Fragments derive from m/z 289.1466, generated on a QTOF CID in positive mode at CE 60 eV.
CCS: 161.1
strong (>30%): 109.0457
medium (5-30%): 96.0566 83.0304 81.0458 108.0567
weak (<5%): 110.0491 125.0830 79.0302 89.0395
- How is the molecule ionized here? [M+H]+
- From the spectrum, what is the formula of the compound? C15H17FN4O
- Inferred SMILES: CC(Cc1cccc(F)c1)C(=O)NCc1nccc(N)n1
